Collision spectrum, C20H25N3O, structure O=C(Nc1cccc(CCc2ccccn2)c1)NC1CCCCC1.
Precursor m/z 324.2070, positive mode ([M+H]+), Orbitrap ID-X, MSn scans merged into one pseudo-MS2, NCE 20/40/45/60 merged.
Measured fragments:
51.0228:8 <C4H3+>;54.0337:4 <C3H4N+>;55.0541:5 <C4H7+>;65.0384:15 <C5H5+>;66.0463:23 <C5H6+>;67.0415:6 <C4H5N+>;77.0384:3 <C6H5+>;78.0337:8 <C5H4N+>;79.0541:3 <C6H7+>;83.0853:4 <C6H11+>;
92.0493:12 <C6H6N+>;93.0571:100 <C6H7N+>;96.0442:7 <C5H6NO+>;100.1118:3 <C6H14N+>;105.0695:6 <C8H9+>;106.0649:19 <C7H8N+>;199.1228:27 <C13H15N2+>;225.1022:95 <C14H13N2O+>;242.1287:21 <C14H16N3O+>;324.2069:46 <C20H26N3O+>
